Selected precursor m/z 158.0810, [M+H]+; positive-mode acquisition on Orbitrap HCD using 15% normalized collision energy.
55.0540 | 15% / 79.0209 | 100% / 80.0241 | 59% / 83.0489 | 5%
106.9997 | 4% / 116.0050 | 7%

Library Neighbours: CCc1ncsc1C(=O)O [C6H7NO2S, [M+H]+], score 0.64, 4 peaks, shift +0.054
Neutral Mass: 157.0739
Candidate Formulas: C7H11NO3 (-1.1 ppm)
Formula: C7H11NO3
